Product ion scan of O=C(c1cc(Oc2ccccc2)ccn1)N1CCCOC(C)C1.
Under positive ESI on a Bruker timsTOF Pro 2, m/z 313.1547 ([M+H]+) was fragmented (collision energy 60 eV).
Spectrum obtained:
77.0389  13, 89.0388  3, 91.0547  2, 115.0548  100, 125.0397  2, 140.0502  12, 142.0657  9, 143.0498  4, 152.0502  11, 169.0531  4, 170.0608  53
CCS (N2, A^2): 174.4
